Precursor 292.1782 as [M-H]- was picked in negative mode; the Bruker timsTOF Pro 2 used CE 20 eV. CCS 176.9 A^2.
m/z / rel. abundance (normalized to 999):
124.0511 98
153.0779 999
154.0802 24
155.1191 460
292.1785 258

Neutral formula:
C14H23N5O2
Write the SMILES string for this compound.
CC1CCC(NC(=O)NCc2n[nH]c(=O)n2C2CC2)CC1
